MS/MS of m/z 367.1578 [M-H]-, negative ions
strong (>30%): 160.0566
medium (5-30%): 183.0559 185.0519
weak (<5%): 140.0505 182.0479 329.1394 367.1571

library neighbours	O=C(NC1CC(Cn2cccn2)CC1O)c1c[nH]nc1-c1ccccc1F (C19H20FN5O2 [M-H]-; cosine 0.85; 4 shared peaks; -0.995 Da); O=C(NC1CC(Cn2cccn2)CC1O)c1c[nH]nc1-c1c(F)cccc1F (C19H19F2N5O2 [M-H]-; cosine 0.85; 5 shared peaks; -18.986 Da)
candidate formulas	C20H21FN4O2 (+0.6 ppm), C21H30Cl2O (-6.2 ppm), C14H28N2O7S (+9.1 ppm), C15H19F3N8 (-9.2 ppm); 71 CHNOPSFCl formulas within 10 ppm
formula	C20H21FN4O2
precursor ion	C20H20FN4O2-
groups	amide, alcohol, benzene ring, pyrazole, aryl fluoride
smiles	O=C(NC1CC(Cn2cccn2)CC1O)c1c[nH]cc1-c1ccccc1F
name	rac-4-(2-fluorophenyl)-N-[(1R,2R)-2-hydroxy-4-[(1H-pyrazol-1-yl)methyl]cyclopentyl]-1H-pyrrole-3-carboxamide
instrument	Bruker timsTOF Pro 2
collision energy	40 eV
ccs	189.1
